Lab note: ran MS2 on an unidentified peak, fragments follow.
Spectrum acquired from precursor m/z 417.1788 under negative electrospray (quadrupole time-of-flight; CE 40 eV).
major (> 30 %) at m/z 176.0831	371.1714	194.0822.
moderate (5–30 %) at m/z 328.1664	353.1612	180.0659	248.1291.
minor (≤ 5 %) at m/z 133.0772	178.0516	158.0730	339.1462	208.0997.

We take [M+HCOO]-, so the intact neutral weighs 417.1788 - 44.9982 = 372.1806 Da.
Mass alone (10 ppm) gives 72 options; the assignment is C19H24N4O4, error +2.3 ppm, RDBE 10.
Subformula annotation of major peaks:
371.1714 C19H23N4O4-, loss of formic acid from the adduct (CH2O2)
353.1612 C19H21N4O3-, loss of CH4O3
328.1664 C18H22N3O3-, loss of C2H3NO3
248.1291 C14H18NO3-, loss of C6H7N3O3
194.0822 C10H12NO3-, loss of C10H13N3O3
180.0659 C9H10NO3-, loss of C11H15N3O3
178.0516 C9H8NO3-, loss of C11H17N3O3
176.0831 C9H10N3O-, loss of C11H15NO5
133.0772 C8H9N2-, loss of C12H16N2O6
Structural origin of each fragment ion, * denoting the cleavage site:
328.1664 *c1cnn2c1CC(CNC(=O)c1cc(OC)c(C)c(OC)c1)CC2
194.0822 *NC(=O)c1cc(OC)c(C)c(OC)c1
176.0831 *CC1CCn2ncc(C(N)=O)c2C1
133.0772 *CC1CCn2ncc(*)c2C1
What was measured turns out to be COc1cc(C(=O)NCC2CCn3ncc(C(N)=O)c3C2)cc(OC)c1C, i.e. C19H24N4O4.
